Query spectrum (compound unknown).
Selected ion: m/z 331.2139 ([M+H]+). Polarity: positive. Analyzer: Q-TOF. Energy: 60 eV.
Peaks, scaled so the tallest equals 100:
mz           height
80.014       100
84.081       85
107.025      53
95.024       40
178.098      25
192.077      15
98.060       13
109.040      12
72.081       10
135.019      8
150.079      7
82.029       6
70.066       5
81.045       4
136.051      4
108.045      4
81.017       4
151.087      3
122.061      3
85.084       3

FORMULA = C18H26N4O2
SMILES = CC(C1CC1)N(C(=O)Cn1cc(C(=O)N2CCCC2)cn1)C1CC1
